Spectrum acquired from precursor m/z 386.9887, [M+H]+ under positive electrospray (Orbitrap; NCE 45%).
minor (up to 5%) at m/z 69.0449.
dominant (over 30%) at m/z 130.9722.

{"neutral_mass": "385.9814", "formula": "C16H13Cl3N2OS", "fragments": "130.9722 C5H4ClS+, 69.0449 C3H5N2+", "groups": "benzene ring; thiophene; imidazole; aryl chloride", "name": "Tioconazole", "smiles": "c1(Cl)cc(Cl)ccc1C(Cn1ccnc1)OCc1ccsc1Cl"}
